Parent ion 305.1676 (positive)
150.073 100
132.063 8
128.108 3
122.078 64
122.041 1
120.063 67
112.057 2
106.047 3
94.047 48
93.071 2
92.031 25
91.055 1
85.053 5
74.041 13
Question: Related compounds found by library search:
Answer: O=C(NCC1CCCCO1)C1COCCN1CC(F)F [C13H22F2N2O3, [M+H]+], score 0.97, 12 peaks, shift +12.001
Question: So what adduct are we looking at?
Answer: [M+H]+
Question: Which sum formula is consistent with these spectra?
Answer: C14H22F2N2O3
Question: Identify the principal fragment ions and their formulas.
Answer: 150.073 C6H10F2NO+, 132.063 C6H8F2N+, 122.078 C5H10F2N+, 120.063 C5H8F2N+, 94.047 C3H6F2N+, 92.031 C3H4F2N+, 85.053 C4H7NO+, 74.041 C3H5FN+
Question: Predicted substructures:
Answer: amide, alcohol, tertiary amine, morpholine, pyrrolidine
Question: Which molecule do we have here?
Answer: {7-[4-(2,2-difluoroethyl)morpholine-3-carbonyl]-7-azabicyclo[2.2.1]heptan-2-yl}methanol
Question: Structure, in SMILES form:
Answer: O=C(C1COCCN1CC(F)F)N1C2CCC1C(CO)C2
Question: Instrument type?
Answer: Bruker timsTOF Pro 2
Question: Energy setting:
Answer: 60 eV
Question: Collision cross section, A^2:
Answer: 162.6
